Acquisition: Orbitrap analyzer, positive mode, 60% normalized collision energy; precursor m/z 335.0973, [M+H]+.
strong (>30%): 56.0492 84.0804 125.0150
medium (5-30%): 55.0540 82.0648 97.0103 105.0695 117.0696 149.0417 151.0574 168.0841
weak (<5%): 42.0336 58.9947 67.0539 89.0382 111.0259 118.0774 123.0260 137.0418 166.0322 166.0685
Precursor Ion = C17H20ClN2OS+
Diagnostic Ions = 125.0150 = chlorobenzyl; 84.0804 = tetrahydropyridinium (piperidine type)
Formula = C17H19ClN2OS
Groups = urea, benzene ring, piperidine, thiophene, aryl chloride
Smiles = O=C(NCc1ccc(Cl)cc1)N1CCC(c2ccsc2)CC1
